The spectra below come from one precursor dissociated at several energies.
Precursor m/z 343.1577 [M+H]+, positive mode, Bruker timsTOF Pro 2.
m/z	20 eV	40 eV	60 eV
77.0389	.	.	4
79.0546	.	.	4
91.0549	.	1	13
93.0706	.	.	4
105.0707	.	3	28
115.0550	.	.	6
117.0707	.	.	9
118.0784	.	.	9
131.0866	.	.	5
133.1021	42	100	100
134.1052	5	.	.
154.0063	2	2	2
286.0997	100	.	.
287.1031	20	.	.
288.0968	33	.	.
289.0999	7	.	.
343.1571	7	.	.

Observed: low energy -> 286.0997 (C17H17ClNO+) base peak; high energy -> 133.1021 (C10H13+) base peak.
Question: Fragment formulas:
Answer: 286.0997 C17H17ClNO+; 133.1021 C10H13+; 105.0707 C8H9+; 91.0549 C7H7+
Question: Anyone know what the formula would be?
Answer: C20H23ClN2O
Question: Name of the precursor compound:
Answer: 2-chloro-N-cyclopropyl-4-{[(2,4,6-trimethylphenyl)methyl]amino}benzamide
Question: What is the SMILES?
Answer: Cc1cc(C)c(CNc2ccc(C(=O)NC3CC3)c(Cl)c2)c(C)c1
